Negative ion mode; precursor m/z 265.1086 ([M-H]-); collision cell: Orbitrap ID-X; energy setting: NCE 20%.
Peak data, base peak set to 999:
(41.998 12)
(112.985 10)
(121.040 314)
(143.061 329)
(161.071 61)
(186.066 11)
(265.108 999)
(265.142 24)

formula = C15H14N4O
groups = amide, benzene ring, pyridine, imidazole
smiles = CC(NC(=O)c1cccnc1)c1nc2ccccc2[nH]1
